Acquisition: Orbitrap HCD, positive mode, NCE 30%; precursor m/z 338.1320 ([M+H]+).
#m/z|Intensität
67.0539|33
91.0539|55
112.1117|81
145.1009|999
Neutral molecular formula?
C19H19N3OS
What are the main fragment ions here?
145.1009 C11H13+; 91.0539 C7H7+; 67.0539 C5H7+
Top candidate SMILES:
Cc1ccc2nsnc2c1NC(=O)C1(c2ccccc2)CCCC1
